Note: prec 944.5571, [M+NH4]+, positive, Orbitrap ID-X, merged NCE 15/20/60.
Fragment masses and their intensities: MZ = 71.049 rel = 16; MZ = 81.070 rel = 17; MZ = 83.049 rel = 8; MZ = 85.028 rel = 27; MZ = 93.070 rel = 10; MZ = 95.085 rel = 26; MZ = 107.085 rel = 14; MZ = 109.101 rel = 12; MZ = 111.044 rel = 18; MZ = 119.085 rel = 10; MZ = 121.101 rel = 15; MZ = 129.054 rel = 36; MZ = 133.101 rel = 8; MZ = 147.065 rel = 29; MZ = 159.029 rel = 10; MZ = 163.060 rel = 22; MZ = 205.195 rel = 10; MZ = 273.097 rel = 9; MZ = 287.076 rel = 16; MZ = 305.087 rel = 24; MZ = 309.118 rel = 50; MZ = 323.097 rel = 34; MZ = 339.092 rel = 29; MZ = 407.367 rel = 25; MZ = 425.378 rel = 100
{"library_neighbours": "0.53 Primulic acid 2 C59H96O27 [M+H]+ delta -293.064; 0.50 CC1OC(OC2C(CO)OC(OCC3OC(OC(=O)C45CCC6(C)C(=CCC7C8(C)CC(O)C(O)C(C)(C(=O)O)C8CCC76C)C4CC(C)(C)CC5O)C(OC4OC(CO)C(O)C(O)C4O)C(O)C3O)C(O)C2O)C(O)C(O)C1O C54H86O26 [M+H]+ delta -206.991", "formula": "C48H78O17", "fragments": "425.378 C30H49O+, 407.367 C30H47+, 323.097 C12H19O10+, 309.118 C12H21O9+, 305.087 C12H17O9+, 147.065 C6H11O4+, 129.054 C6H9O3+, 85.028 C4H5O2+", "np_class": "Terpenoids; Triterpenoids; Oleanane triterpenoids", "groups": "carboxylic acid; alcohol; glycoside", "smiles": "CC1OC(OC2C(OC3C(OC4CCC5(C)C(CCC6(C)C5CC=C5C7CC(C)(C)CC(O)C7(C)CCC56C)C4(C)C)OC(C(=O)O)C(O)C3O)OC(CO)C(O)C2O)C(O)C(O)C1O"}
